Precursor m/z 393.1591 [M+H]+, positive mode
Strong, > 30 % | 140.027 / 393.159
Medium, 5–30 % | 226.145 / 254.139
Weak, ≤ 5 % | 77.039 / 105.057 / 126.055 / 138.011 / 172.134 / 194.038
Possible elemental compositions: C23H24ClF3 (-0.1 ppm), C20H25ClN2O4 (+3.9 ppm), C20H28Cl2F2O (+8.4 ppm), C22H26ClFO3 (-9.2 ppm), C21H28O3S2 (+9.8 ppm); 132 CHNOPSFCl formulas within 10 ppm. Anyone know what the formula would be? C20H25ClN2O4. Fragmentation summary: 254.139 C13H20NO4+; 226.145 C12H20NO3+; 140.027 C7H7ClN+. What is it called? 1-(2-chlorophenyl)-4-{3,8-dioxa-11-azaspiro[5.6]dodecane-11-carbonyl}pyrrolidin-2-one. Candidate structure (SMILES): O=C(C1CC(=O)N(c2ccccc2Cl)C1)N1CCOCC2(CCOCC2)C1. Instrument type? Bruker timsTOF Pro 2. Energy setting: stepped 20/40/60 eV. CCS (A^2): 192.2.
